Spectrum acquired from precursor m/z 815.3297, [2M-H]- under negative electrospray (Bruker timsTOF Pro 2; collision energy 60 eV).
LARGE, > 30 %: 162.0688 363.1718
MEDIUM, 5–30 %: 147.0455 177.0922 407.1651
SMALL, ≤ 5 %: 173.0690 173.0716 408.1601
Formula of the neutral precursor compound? C23H24N2O5
Identify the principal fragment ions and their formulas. 363.1718 C22H23N2O3-; 177.0922 C11H13O2-; 147.0455 C9H7O2-
What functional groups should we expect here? carboxylic acid; amide; methoxy; benzene ring; indole
What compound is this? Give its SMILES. COc1cc2c(cc1OC)C(CC(=O)O)N(C(=O)c1cccc3c1ccn3C)CC2
Name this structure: 2-[6,7-dimethoxy-2-(1-methyl-1H-indole-4-carbonyl)-1,2,3,4-tetrahydroisoquinolin-1-yl]acetic acid
